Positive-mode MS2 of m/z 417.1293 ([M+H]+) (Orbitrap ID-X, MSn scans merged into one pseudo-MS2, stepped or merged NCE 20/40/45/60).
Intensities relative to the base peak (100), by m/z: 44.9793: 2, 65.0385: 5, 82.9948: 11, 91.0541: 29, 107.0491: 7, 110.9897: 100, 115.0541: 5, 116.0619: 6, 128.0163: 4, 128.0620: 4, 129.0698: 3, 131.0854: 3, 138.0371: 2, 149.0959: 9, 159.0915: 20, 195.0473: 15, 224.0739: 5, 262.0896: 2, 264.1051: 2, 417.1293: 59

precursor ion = C21H25N2O3S2+
fragments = 224.0739 C11H14NO2S+; 195.0473 C10H11O2S+; 116.0619 C9H8+; 110.9897 C5H3OS+; 107.0491 C7H7O+; 91.0541 C7H7+; 82.9948 C4H3S+; 65.0385 C5H5+
diagnostic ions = 91.0541 = benzyl/tropylium
formula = C21H24N2O3S2
rdbe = 11
groups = amide; sulfonamide; benzene ring; piperidine; pyrrolidine; thiophene
smiles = c1ccsc1C(=O)NC1CC2CC1CN2S(=O)(=O)c1ccc2c(c1)CCCC2
